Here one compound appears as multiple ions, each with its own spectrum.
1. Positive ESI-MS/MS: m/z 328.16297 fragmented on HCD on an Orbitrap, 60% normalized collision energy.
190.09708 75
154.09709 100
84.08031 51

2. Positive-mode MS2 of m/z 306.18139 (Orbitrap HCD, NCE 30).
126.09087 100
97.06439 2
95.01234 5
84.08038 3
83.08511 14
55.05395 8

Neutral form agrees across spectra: 305.1737 from 328.16297 as [M+Na]+, 305.1741 from 306.18139 as [M+H]+.
1. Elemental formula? C16H23N3O3
2. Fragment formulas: from the [M+H]+ precursor, 126.09087 C7H12NO+; 95.01234 C5H3O2+; 83.08511 C6H11+; 55.05395 C4H7+
3. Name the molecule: 1-(2-furoyl)-4-[(4-methyl-1-piperidinyl)carbonyl]piperazine
4. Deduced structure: CC1CCN(C(=O)N2CCN(C(=O)c3ccco3)CC2)CC1
